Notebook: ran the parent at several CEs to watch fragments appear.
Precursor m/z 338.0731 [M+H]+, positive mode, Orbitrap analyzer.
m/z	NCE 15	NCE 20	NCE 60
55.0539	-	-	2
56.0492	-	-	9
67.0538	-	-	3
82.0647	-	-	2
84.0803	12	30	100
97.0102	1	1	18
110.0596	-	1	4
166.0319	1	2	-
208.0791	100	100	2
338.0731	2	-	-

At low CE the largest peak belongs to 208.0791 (C11H14NOS+); by high CE, 84.0803 (C5H10N+) is largest.
Formula: C15H16ClN3O2S
Smiles: O=C(Cc1cccs1)N1CCCC(Oc2ncc(Cl)cn2)C1
